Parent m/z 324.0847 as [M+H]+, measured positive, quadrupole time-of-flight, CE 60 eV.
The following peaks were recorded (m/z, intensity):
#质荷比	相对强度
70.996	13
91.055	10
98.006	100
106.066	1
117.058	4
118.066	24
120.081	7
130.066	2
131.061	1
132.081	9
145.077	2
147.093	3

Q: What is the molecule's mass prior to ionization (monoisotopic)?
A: 323.0762
Q: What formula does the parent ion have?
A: C14H18N3O2S2+
Q: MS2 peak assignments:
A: 132.081 C9H10N+, 120.081 C8H10N+, 118.066 C8H8N+, 98.006 C4H4NS+, 91.055 C7H7+
Q: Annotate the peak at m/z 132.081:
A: C9H10N+
Q: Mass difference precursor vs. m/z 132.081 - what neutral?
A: C5H8N2O2S2
Q: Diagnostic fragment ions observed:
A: 91.055 = benzyl/tropylium
Q: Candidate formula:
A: C14H17N3O2S2
Q: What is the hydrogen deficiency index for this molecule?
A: 8
Q: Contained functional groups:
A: tertiary amine; aniline nitrogen; sulfonamide; benzene ring; thiazole
Q: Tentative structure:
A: CS(=O)(=O)N1CCN(Cc2cncs2)Cc2ccccc21
